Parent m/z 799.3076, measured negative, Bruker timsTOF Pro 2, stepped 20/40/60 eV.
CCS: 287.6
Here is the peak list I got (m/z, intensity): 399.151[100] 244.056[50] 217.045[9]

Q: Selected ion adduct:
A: [2M-H]-
Q: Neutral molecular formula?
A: C20H24N4O3S
Q: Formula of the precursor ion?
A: C40H47N8O6S2-
Q: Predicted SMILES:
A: s1cc(-c2ccc3c(c2)CCC(=O)N3)nc1NC(=O)NC(C)CC1CCOC1
